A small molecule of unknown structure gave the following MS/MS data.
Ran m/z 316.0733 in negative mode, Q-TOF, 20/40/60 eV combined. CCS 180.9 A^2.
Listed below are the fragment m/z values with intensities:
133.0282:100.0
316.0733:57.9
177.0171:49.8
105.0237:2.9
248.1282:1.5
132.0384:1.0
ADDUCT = [M-H]-
FORMULA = C15H12FN3O4
SMILES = COc1ccc(COC(=O)c2ccc3n[nH]c(=O)n3c2)cc1F
NAME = (3-fluoro-4-methoxyphenyl)methyl 3-oxo-2H,3H-[1,2,4]triazolo[4,3-a]pyridine-6-carboxylate
